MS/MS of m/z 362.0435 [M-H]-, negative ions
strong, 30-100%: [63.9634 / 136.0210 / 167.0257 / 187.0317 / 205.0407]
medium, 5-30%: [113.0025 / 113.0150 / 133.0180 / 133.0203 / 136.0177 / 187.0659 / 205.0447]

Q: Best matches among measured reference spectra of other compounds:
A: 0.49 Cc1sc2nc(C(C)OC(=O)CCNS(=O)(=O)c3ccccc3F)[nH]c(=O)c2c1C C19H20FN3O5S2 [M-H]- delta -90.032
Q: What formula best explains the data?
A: C13H12F3N3O4S
Q: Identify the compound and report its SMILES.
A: CN1CCC(c2nc(-c3cc(OC(F)F)ccc3F)no2)S1(=O)=O
Q: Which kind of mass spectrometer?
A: Bruker timsTOF Pro 2
Q: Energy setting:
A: 60 eV
Q: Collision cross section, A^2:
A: 179.0
